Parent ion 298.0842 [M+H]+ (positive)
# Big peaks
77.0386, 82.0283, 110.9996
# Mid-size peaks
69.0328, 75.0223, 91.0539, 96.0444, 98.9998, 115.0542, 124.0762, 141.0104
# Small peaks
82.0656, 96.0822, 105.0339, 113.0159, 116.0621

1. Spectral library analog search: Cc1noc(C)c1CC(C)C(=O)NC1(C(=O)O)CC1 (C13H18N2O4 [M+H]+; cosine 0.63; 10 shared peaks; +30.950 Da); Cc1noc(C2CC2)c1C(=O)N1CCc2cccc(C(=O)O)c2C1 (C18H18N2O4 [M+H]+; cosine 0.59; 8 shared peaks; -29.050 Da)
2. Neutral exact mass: 297.0768
3. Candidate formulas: C14H16ClNO4 (+0.5 ppm), C13H8FN7O (-1.7 ppm), C8H8F5N7 (+2.7 ppm), C12H15N3O4S (-4.7 ppm); 42 CHNOPSFCl formulas within 10 ppm
4. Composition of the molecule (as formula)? C14H16ClNO4
5. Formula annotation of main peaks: 141.0104 C7H6ClO+; 124.0762 C7H10NO+; 110.9996 C6H4Cl+; 98.9998 C5H4Cl+; 96.0444 C5H6NO+; 82.0283 C4H4NO+; 77.0386 C6H5+; 69.0328 C4H5O+
6. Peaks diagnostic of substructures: 77.0386 = phenyl
7. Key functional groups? carboxylic acid; amide; benzene ring; aryl chloride
8. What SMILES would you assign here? O=C(CCCOc1ccccc1Cl)NC1(C(=O)O)CC1
9. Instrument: Bruker timsTOF Pro 2
10. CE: 60 eV
11. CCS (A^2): 165.4
